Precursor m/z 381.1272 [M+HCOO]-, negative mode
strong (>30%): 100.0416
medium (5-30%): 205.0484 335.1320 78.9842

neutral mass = 336.1285
candidate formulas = C19H22ClFO2 (-0.7 ppm), C17H18F2N2O3 (+1.3 ppm), C12H22ClFN6S (-2.8 ppm), C21H21O2P (+3.2 ppm), C16H20N2O6 (-9.3 ppm); 63 CHNOPSFCl formulas within 10 ppm
formula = C17H18F2N2O3
precursor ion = C18H19F2N2O5-
smiles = C(O)C(C)NC(=O)NCc1ccc(Oc2ccccc2F)c(F)c1
instrument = Bruker timsTOF Pro 2
collision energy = 40 eV
ccs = 188.4
